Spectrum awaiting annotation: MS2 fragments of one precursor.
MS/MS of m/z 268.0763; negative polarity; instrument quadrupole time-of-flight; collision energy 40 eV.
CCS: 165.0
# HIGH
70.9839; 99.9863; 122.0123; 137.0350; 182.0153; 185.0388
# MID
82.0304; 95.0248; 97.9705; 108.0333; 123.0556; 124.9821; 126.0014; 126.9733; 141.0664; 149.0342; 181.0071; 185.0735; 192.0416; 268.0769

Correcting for [M-H]-, the parent compound comes out at 268.0763 + 1.0073 = 269.0836 Da.
28 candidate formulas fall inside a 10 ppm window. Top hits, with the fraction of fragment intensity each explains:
C11H15N3O3S +0.6 ppm, 100%
C6H16ClN7OS +3.8 ppm, 100%
C9H20NO4PS -5.5 ppm, 72%
Rather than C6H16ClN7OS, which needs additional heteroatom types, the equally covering C11H15N3O3S is selected (+0.6 ppm, RDBE 6).
So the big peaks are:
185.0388 C7H9N2O2S-, loss of C4H5NO
182.0153 C7H6N2O2S-, loss of C4H8NO
123.0556 C6H7N2O-, loss of C5H7NO2S
108.0333 C5H4N2O-, loss of C6H10NO2S
99.9863 C3H2NOS-, loss of C8H12N2O2
82.0304 C4H4NO-, loss of C7H10N2O2S
70.9839 C2HNS-, loss of C9H13N2O3
Rough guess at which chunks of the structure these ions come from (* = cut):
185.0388 *CCN(C*)C(=O)c1csc(=O)[nH]1
182.0153 *CCN(C*)C(=O)c1csc(=O)[nH]1
99.9863 *c1csc(=O)[nH]1
82.0304 *C(=O)N(*)C(C)C
So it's c1sc(=O)[nH]c1C(=O)N1CCN(C(C)C)C(=O)C1, which fits C11H15N3O3S.
